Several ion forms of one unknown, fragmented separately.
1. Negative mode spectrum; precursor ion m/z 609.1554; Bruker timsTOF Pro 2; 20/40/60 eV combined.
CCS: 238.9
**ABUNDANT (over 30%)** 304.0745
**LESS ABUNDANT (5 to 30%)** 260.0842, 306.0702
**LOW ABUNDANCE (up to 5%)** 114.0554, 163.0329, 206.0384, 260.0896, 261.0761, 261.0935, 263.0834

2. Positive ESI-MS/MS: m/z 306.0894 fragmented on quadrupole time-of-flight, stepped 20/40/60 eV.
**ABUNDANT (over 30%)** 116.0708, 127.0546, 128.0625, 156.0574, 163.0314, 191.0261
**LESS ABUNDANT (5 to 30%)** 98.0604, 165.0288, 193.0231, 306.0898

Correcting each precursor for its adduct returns 305.0813 from 609.1554 as [2M-H]-; 305.0821 from 306.0894 as [M+H]+.
Proposed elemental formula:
C16H16ClNO3
Main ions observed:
from the [M+H]+ precursor, 191.0261 C11H8ClO+; 163.0314 C10H8Cl+; 128.0625 C10H8+; 127.0546 C10H7+; 116.0708 C5H10NO2+
Give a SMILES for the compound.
O=C(O)C1CCN(C(=O)C2C3Cc4cc(Cl)ccc4C32)C1
